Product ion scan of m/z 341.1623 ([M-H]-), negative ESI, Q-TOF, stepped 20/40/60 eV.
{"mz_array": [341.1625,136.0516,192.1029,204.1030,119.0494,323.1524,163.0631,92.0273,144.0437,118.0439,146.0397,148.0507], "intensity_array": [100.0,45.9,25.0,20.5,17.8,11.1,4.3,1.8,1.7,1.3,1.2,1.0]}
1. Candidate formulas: C18H22N4O3 (+1.1 ppm), C13H25F3N4OS (-1.6 ppm), C15H23FN4O4 (-2.2 ppm), C15H29ClF2N2S (-3.6 ppm), C9H27N8O2PS (-5.7 ppm); 49 CHNOPSFCl formulas within 10 ppm
2. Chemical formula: C18H22N4O3
3. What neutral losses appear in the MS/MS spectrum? H2O (water) to 323.1524
4. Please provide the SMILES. CCOc1ccc(CC(CNC(=O)c2cnc(C)cn2)C(N)=O)cc1
